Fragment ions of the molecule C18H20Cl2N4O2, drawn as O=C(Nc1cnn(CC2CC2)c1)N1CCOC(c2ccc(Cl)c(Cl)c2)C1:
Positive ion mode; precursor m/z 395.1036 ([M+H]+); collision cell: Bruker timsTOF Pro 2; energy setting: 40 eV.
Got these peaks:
    162.0240 / 100
    232.0333 / 97
    186.9993 / 92
CCS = 280.9
